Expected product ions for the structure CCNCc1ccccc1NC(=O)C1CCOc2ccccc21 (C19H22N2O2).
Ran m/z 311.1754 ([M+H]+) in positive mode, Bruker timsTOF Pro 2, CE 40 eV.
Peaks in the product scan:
**LARGE (over 30%)** 106.066 [C7H8N+] / 133.065 [C9H9O+]
**MEDIUM (5 to 30%)** 105.070 [C8H9+] / 107.049 [C7H7O+] / 131.049 [C9H7O+] / 144.081 [C10H10N+] / 210.092 [C14H12NO+] / 238.123 [C16H16NO+] / 266.117 [C17H16NO2+]
**SMALL (up to 5%)** 145.065 [C10H9O+] / 182.097 [C13H12N+] / 221.096 [C16H13O+]
